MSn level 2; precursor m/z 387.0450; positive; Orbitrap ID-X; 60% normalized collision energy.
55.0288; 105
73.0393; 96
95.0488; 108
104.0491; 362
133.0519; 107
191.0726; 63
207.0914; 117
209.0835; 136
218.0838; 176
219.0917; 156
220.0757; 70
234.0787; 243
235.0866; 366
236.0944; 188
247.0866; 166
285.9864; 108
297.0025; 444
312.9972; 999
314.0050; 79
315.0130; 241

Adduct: [M+H]+
Neutral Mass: 386.0378
Formula: C17H15BrN4O2
Fragments: 312.9972 C15H10BrN2O+; 297.0025 C15H10BrN2+; 235.0866 C15H11N2O+
Groups: amide, benzene ring, pyrazole, aryl bromide
Smiles: NNC(=O)COc1ccc(Br)cc1-c1ccnn1-c1ccccc1
